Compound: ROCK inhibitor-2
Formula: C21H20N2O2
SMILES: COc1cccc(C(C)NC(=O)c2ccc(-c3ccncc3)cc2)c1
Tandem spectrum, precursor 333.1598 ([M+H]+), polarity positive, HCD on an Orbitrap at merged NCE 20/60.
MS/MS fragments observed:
154.065(3) "C11H8N+" / 155.073(32) "C11H9N+" / 156.081(11) "C11H10N+" / 181.076(11) "C12H9N2+" / 187.063(5) / 199.087(100) "C12H11N2O+" / 219.105(2) "C16H13N+" / 232.113(13) / 247.100(4) / 247.136(3) / 275.129(4) / 333.160(94) "C21H21N2O2+"
